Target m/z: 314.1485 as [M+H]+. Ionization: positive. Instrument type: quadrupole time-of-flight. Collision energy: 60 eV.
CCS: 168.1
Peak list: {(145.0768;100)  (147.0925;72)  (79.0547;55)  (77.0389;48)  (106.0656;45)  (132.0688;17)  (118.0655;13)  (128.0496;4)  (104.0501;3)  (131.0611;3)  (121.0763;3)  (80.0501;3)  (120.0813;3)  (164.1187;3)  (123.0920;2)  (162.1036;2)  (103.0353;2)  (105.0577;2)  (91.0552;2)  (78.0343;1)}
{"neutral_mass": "313.1402", "precursor_ion": "C15H19F3N3O+", "fragments": "132.0688 C8H8N2+; 128.0496 C9H6N+; 121.0763 C7H9N2+; 118.0655 C8H8N+; 106.0656 C7H8N+", "formula": "C15H18F3N3O", "rdbe": "7", "groups": "amide, pyrimidine, trifluoromethyl", "smiles": "Cc1ncc2c(n1)CCCC2NC(=O)CC1(C(F)(F)F)CC1"}
